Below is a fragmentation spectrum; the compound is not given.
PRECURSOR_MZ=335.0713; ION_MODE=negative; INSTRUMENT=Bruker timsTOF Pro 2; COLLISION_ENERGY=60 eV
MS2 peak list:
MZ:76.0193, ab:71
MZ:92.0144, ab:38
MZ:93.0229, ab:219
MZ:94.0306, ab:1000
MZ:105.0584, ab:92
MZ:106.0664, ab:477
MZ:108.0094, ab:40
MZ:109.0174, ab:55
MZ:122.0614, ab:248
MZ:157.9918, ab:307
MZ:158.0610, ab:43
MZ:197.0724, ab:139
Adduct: [M-H]-
Neutral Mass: 336.0780
Fragments: 157.9918 C5H4NO3S-; 122.0614 C7H8NO-; 106.0664 C7H8N-; 94.0306 C5H4NO-; 93.0229 C5H3NO-
Formula: C15H16N2O5S
Rdbe: 9
Smiles: CCOc1ccc(S(=O)(=O)Nc2ccc(C)c(C(=O)O)c2)cn1
